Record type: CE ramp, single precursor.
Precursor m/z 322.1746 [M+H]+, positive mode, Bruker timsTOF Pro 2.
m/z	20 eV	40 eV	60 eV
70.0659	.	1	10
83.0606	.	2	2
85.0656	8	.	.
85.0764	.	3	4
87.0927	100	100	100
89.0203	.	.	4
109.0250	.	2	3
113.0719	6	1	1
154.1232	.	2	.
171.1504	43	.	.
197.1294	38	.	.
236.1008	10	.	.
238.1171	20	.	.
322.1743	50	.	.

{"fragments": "238.1171 C9H15F3N3O+; 236.1008 C9H13F3N3O+; 197.1294 C10H17N2O2+; 171.1504 C9H19N2O+; 87.0927 C4H11N2+; 70.0659 C4H8N+", "formula": "C14H22F3N3O2", "smiles": "CC(C)(C)C(=O)N1CCN(C(=O)NC2(C(F)(F)F)CC2)CC1"}
